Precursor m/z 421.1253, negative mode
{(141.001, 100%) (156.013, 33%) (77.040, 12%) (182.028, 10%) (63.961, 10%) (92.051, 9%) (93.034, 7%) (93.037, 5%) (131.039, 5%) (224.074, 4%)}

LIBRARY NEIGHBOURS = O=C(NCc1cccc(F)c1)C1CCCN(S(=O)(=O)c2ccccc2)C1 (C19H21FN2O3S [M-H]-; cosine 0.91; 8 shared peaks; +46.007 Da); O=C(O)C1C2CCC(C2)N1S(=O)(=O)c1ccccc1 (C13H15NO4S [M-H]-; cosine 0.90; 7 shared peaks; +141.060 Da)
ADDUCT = [M+HCOO]-
CANDIDATE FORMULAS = C10H18FN10O3P (-3.7 ppm), C19H21FN2O3S (+3.7 ppm), C18H23ClF2O4 (+4.8 ppm); 126 CHNOPSFCl formulas within 10 ppm
FORMULA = C19H21FN2O3S
SMILES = O=C(NCc1ccccc1F)C1CCCN(S(=O)(=O)c2ccccc2)C1
INSTRUMENT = Bruker timsTOF Pro 2
COLLISION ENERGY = 60 eV
CCS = 194.6
